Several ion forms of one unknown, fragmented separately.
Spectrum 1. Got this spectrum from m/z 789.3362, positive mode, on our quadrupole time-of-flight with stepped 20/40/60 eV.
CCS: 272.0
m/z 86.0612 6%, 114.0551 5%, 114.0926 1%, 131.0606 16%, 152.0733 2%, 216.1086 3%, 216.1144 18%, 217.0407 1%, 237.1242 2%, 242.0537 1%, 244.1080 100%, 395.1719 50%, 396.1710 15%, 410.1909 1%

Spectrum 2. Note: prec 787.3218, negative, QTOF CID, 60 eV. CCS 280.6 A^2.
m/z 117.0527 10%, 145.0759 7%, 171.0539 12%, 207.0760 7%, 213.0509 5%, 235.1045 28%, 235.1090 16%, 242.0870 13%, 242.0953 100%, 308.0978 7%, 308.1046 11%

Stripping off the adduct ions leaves 394.1645 from 789.3362 as [2M+H]+, 394.1645 from 787.3218 as [2M-H]-.
Formula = C21H22N4O4
Fragments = from the [2M+H]+ precursor, 395.1719 C21H23N4O4+; 244.1080 C13H14N3O2+; 216.1144 C12H14N3O+; 131.0606 C8H7N2+; 86.0612 C4H8NO+
Smiles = CCN(CC(=O)Nc1ccc2c(c1)OCCO2)C(=O)CNc1ccc(C#N)cc1
